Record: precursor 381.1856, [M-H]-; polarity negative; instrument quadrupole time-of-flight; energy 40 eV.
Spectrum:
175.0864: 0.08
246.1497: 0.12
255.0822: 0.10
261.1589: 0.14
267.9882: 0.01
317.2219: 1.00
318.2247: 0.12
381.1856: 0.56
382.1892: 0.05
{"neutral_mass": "382.1926", "precursor_ion": "C19H29N2O4S-", "fragments": "246.1497 C15H20NO2-", "formula": "C19H30N2O4S", "rdbe": "6", "groups": "amide, alcohol, sulfonamide, benzene ring, piperidine", "smiles": "CCCC1(O)CCN(C(=O)c2ccc(S(=O)(=O)NC(C)CC)cc2)CC1"}
